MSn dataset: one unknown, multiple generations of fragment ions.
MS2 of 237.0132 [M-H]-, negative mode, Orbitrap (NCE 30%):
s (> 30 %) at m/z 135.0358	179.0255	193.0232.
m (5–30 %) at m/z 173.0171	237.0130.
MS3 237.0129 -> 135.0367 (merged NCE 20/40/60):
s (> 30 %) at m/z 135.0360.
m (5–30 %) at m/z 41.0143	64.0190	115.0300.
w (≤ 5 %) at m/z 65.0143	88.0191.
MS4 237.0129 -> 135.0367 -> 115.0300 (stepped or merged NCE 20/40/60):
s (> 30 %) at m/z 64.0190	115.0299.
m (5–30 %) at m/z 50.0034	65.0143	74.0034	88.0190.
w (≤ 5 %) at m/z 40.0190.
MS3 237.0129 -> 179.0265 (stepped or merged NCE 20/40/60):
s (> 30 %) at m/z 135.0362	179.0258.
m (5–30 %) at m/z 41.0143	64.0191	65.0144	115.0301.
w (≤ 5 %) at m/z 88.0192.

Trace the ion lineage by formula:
C10H6FN2O2S- -(C2H2S)-> C8H4FN2O2-
{"formula": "C10H7FN2O2S", "smiles": "N(c1ccc(C(=O)O)c(F)c1)c1nccs1", "name": "2-fluoro-4-[(1,3-thiazol-2-yl)amino]benzoic acid"}
